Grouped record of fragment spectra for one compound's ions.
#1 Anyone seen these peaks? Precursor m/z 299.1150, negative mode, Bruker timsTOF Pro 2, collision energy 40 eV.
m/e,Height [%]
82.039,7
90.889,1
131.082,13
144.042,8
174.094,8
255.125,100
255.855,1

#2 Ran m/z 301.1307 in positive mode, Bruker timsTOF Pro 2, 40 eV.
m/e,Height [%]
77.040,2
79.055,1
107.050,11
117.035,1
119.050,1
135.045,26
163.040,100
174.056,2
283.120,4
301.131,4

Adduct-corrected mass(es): 300.1223 from 299.1150 as [M-H]-; 300.1234 from 301.1307 as [M+H]+.
FORMULA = C15H16N4O3
FRAGMENTS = from the [M+H]+ precursor, 283.120 C15H15N4O2+, 163.040 C9H7O3+, 135.045 C8H7O2+, 107.050 C7H7O+
SMILES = Cc1cc(C(=O)O)ccc1C(=O)N1CCCn2nncc2C1
NAME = 3-methyl-4-{4H,5H,6H,7H,8H-[1,2,3]triazolo[1,5-a][1,4]diazepine-5-carbonyl}benzoic acid
